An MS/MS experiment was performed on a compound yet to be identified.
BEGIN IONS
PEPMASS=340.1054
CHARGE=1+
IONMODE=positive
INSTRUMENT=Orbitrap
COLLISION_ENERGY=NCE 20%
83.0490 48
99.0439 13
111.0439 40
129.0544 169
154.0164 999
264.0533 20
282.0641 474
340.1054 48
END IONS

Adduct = [M+H]+
Formula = C15H18ClN3O4
Smiles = C(O)C1OC(n2ccc3c(Cl)ncnc32)C2OC(C)(C)OC12C
